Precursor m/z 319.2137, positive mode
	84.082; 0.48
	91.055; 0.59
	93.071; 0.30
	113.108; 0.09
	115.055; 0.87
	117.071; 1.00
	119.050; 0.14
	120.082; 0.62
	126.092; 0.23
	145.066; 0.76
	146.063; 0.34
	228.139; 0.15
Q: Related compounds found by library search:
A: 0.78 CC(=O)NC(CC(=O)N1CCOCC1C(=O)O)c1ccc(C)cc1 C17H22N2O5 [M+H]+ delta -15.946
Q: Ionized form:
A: [M+H]+
Q: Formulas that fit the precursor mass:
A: C10H26N10S (+0.5 ppm), C17H26N4O2 (+2.7 ppm), C12H27ClN8 (+5.4 ppm), C10H23FN10O (+7.5 ppm), C14H30N4O2S (-7.9 ppm); 14 CHNOPSFCl formulas within 10 ppm
Q: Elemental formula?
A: C17H26N4O2
Q: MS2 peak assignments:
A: 145.066 C10H9O+; 117.071 C9H9+; 115.055 C9H7+
Q: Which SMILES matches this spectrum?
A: CNCC1CCCN1C(=O)CC(NC(N)=O)c1cccc(C)c1
Q: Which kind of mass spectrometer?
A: Bruker timsTOF Pro 2
Q: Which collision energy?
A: 60 eV
Q: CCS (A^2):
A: 180.1
